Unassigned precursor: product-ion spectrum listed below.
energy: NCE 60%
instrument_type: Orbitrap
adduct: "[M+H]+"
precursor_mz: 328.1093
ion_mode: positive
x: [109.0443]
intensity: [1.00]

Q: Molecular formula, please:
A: C17H14FN3O3
Q: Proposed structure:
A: Cc1cc(NC(=O)c2cccn(Cc3ccccc3F)c2=O)no1
